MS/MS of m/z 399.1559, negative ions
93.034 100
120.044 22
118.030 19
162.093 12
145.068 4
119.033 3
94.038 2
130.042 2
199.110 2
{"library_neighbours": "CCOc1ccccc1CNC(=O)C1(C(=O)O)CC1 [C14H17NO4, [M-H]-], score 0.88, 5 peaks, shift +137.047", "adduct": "[M+HCOO]-", "neutral_mass": "354.1580", "candidate_formulas": "C12H23F5N2O4 (-0.3 ppm), C20H22N2O4 (-0.7 ppm), C20H28ClFS (-2.1 ppm), C13H19FN8O3 (+3.6 ppm); 67 CHNOPSFCl formulas within 10 ppm", "formula": "C20H22N2O4", "fragments": "120.044 C7H6NO-; 118.030 C7H4NO-; 93.034 C6H5O-", "groups": "ester, methoxy, urea, benzene ring", "name": "methyl 3-[({[(2R,4R)-2-methyl-3,4-dihydro-2H-1-benzopyran-4-yl]carbamoyl}amino)methyl]benzoate", "smiles": "COC(=O)c1cccc(CNC(=O)NC2CC(C)Oc3ccccc32)c1", "instrument": "Bruker timsTOF Pro 2", "collision_energy": "60 eV", "ccs": "214.2"}
